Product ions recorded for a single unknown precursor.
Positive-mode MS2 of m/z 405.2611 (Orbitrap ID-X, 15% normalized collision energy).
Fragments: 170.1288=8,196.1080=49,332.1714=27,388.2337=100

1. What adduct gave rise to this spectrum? [M+NH4]+
2. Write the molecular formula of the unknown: C20H29N5O3
3. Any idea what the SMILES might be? CC(C)(C)NC(=O)c1cccc(NC(=O)N2CCC(N3CCNC3=O)CC2)c1
